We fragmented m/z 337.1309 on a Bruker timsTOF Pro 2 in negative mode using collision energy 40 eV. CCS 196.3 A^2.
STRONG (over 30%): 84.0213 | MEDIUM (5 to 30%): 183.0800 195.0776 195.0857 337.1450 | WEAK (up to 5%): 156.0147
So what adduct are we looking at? [M-H]-. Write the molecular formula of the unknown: C18H18N4O3. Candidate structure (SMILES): COc1ccccc1-c1ccc(C(C)NC(=O)c2nc(=O)[nH][nH]2)cc1. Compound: N-(1-{2'-methoxy-[1,1'-biphenyl]-4-yl}ethyl)-5-oxo-2,5-dihydro-1H-1,2,4-triazole-3-carboxamide.
